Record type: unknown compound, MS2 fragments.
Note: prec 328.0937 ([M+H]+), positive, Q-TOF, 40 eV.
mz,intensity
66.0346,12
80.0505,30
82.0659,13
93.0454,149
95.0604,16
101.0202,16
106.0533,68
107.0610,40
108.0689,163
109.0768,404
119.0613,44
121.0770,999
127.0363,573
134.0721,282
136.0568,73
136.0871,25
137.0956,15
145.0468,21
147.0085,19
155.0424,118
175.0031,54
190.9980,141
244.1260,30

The [M+H]+ assignment implies a neutral mass of 328.0937 - 1.0073 = 327.0864 Da.
Mass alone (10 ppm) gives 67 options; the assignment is C14H15F2N3O2S, error +3.4 ppm, RDBE 8.
Product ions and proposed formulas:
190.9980 C7H5F2O2S+, loss of C7H11N3
175.0031 C7H5F2OS+, loss of C7H11N3O
127.0363 C7H5F2+, loss of C7H11N3O2S
Record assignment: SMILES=Cc1nccnc1CCNS(=O)(=O)c1ccc(C(F)F)cc1; formula=C14H15F2N3O2S
Some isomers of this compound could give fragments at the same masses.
